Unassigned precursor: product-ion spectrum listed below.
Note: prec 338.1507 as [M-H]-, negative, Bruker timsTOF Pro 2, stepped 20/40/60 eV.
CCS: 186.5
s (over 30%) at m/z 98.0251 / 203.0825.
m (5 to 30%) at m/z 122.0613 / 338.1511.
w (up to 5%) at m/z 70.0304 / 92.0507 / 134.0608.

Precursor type [M-H]-; M(neutral) = 338.1507 + 1.0073 = 339.1580 Da.
formula_candidates=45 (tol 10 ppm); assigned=C19H21N3O3; error=-0.9 ppm; rdbe=11
Sub-formulas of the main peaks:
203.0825 C11H11N2O2-, loss of C8H9NO
122.0613 C7H8NO-, loss of C12H12N2O2
98.0251 C4H4NO2-, loss of C15H16N2O
70.0304 C3H4NO-, loss of C16H16N2O2
Which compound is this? N-[(4,6-dimethyl-2-oxo-1,2-dihydropyridin-3-yl)methyl]-5-oxo-1-phenylpyrrolidine-3-carboxamide, C19H21N3O3, SMILES Cc1cc(C)c(CNC(=O)C2CC(=O)N(c3ccccc3)C2)c(=O)[nH]1.
